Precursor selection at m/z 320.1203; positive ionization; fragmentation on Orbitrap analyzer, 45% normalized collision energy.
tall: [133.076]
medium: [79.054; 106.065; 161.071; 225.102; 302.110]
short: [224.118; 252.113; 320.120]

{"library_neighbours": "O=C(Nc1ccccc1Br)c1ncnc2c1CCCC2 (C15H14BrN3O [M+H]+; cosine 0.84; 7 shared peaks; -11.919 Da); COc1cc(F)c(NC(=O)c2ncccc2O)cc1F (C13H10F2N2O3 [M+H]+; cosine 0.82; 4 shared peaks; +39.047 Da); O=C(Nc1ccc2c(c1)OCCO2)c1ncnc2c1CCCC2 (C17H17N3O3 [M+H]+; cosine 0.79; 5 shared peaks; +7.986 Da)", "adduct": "[M+H]+", "candidate_formulas": "C16H15F2N3O2 (-0.7 ppm), C21H18ClN (+0.8 ppm), C10H21Cl2F2N5 (-3.7 ppm), C9H21NO11 (+4.9 ppm); 28 CHNOPSFCl formulas within 5 ppm", "formula": "C16H15F2N3O2", "smiles": "O=C(Nc1cccc(OC(F)F)c1)c1ncnc2c1CCCC2"}
